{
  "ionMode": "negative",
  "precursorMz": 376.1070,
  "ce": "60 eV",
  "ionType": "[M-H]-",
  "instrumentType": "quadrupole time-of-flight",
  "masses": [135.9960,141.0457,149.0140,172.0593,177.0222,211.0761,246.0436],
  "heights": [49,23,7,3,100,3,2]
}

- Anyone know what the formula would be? C18H20ClN3O4
- Peak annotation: 177.0222 C9H6ClN2-, 149.0140 C10HN2-, 141.0457 C9H5N2-
- Which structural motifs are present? carboxylic acid; amide; benzene ring; pyrazole; aryl chloride
- Annotated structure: O=C(O)CCN(C(=O)c1cc(-c2ccc(Cl)cc2)n[nH]1)C1CCOCC1
